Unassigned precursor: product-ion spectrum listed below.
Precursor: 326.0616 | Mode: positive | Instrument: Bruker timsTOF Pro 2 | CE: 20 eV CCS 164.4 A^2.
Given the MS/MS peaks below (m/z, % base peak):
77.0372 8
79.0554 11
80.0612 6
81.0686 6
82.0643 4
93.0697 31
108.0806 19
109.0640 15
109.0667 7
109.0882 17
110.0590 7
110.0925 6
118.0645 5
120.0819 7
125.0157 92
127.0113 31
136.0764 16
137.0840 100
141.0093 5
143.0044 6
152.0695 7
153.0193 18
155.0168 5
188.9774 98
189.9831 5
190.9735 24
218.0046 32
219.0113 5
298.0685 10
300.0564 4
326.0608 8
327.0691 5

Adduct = [M+H-H2O]+
Formula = C15H18ClNO4S
Rdbe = 7
Groups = carboxylic acid, sulfonamide, benzene ring, piperidine, aryl chloride
Smiles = Cc1cccc(Cl)c1S(=O)(=O)N1CCC2(CC1)CC2C(=O)O
